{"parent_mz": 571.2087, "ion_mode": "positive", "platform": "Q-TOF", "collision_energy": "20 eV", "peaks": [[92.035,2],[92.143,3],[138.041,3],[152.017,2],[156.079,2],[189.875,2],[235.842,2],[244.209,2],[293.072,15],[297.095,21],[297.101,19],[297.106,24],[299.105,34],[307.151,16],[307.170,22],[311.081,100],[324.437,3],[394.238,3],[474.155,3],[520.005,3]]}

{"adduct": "[2M+Na]+", "neutral_mass": "274.1100", "formula": "C10H18N4O3S", "precursor_ion": "C20H36N8NaO6S2+", "smiles": "CCc1nnc(S(=O)(=O)CC(=O)N(CC)CC)[nH]1"}
